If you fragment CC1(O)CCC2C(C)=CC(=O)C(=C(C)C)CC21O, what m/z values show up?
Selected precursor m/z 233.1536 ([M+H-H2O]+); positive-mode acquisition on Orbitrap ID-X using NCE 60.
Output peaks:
43.0177 100 C2H3O+
79.0538 18 C6H7+
81.0695 15 C6H9+
91.0538 30 C7H7+
105.0694 34 C8H9+
107.0487 22 C7H7O+
119.0851 24 C9H11+
147.0800 35 C10H11O+
